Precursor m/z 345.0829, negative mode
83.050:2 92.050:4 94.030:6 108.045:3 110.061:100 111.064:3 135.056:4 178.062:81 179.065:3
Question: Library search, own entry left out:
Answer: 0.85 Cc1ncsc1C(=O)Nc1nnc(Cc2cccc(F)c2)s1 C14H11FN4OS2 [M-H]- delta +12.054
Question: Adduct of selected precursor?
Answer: [M-H]-
Question: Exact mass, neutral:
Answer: 346.0900
Question: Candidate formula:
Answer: C16H15FN4O2S
Question: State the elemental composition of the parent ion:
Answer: C16H14FN4O2S-
Question: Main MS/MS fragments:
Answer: 110.061 C6H8NO-, 94.030 C5H4NO-, 92.050 C6H6N-
Question: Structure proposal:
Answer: CN(Cc1ccco1)C(=O)Nc1nnc(Cc2cccc(F)c2)s1
Question: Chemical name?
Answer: 1-{5-[(3-fluorophenyl)methyl]-1,3,4-thiadiazol-2-yl}-3-[(furan-2-yl)methyl]-3-methylurea
Question: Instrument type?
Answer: Bruker timsTOF Pro 2
Question: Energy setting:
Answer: 40 eV
Question: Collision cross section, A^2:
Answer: 187.5
